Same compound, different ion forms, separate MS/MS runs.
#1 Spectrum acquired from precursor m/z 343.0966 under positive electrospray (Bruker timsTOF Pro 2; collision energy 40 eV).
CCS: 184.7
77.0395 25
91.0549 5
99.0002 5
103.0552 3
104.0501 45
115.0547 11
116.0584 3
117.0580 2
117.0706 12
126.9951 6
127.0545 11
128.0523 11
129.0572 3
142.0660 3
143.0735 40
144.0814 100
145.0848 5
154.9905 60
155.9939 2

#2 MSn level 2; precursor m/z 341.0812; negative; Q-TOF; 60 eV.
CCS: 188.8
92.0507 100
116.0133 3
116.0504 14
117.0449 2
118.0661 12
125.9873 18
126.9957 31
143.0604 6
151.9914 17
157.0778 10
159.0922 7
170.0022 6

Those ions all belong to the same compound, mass 342.0893 from 343.0966 as [M+H]+, 342.0885 from 341.0812 as [M-H]-.
1. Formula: C17H15ClN4O2
2. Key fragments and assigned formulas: from the [M-H]- precursor, 151.9914 C7H3ClNO-; 126.9957 C6H4ClO-; 118.0661 C8H8N-; 116.0504 C8H6N-; 92.0507 C6H6N-
3. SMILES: CC(NC(=O)c1ccc(O)c(Cl)c1)c1cn(-c2ccccc2)nn1
